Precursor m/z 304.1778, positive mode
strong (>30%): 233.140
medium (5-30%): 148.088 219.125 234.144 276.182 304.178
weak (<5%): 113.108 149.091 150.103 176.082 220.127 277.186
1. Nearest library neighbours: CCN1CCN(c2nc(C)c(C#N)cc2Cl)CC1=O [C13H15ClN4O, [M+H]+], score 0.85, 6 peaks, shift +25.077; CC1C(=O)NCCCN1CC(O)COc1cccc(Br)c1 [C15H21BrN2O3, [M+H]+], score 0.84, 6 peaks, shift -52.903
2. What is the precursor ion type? [M+H]+
3. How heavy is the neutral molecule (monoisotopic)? 303.1695
4. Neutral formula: C15H21N5O2
5. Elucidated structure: Cc1c(-c2cc(CN3CCCNC(=O)C3C)on2)cnn1C
6. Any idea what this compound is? 4-{[3-(1,5-dimethyl-1H-pyrazol-4-yl)-1,2-oxazol-5-yl]methyl}-3-methyl-1,4-diazepan-2-one
7. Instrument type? Bruker timsTOF Pro 2
8. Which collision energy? 20 eV
9. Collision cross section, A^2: 180.4
